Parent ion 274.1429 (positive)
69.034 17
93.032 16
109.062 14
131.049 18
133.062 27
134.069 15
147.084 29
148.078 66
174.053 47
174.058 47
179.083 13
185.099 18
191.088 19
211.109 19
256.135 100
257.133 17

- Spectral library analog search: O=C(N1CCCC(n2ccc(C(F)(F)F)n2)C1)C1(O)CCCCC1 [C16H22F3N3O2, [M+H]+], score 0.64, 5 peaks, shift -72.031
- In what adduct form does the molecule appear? [M+H]+
- Anyone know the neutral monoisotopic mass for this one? 273.1365
- Formula: C16H19NO3
- Which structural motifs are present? carboxylic acid; amide; benzene ring
- Structure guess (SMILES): O=C(O)c1cccc(CCNC(=O)C2CC2C2CC2)c1
- Instrument: Bruker timsTOF Pro 2
- Which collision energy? 20 eV
- Collision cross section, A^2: 161.5
